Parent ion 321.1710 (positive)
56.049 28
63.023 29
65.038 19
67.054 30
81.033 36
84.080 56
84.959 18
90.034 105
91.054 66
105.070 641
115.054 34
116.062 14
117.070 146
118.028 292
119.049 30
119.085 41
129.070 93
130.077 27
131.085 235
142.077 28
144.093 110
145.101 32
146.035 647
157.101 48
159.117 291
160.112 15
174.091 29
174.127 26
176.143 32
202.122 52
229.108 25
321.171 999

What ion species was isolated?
[M+H]+
Monoisotopic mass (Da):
320.1637
Candidate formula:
C19H20N4O
What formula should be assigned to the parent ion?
C19H21N4O+
Which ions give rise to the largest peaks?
159.117 C12H15+, 146.035 C7H4N3O+, 105.070 C8H9+
Q: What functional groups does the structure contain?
amide; benzene ring; piperidine
Any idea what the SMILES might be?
Cc1ccccc1C1CCN(C(=O)c2ccc3n[nH]nc3c2)CC1
MS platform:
Orbitrap ID-X
Which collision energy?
stepped or merged NCE 20/45/60
